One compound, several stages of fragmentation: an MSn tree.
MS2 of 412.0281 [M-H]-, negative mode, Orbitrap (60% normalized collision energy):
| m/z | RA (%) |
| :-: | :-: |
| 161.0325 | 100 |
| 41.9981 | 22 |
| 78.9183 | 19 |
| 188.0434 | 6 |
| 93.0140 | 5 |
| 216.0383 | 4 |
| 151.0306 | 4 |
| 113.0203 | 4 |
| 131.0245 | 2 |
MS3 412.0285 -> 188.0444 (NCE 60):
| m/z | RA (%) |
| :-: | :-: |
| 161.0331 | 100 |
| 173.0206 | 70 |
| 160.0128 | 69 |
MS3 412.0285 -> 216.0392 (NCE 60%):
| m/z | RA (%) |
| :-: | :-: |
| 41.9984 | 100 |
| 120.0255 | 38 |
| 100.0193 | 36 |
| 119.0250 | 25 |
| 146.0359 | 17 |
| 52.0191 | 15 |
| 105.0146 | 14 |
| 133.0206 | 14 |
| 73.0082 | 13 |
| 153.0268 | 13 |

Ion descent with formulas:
C17H14BrF3N3O- -(C10H9BrO)-> C7H5F3N3-
C17H14BrF3N3O- -(C9H9Br)-> C8H5F3N3O-
Question: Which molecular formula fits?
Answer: C17H15BrF3N3O
Question: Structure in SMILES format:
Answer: O=C(N1CCc2[nH]nc(C(F)(F)F)c2C1)C1(c2ccc(Br)cc2)CC1
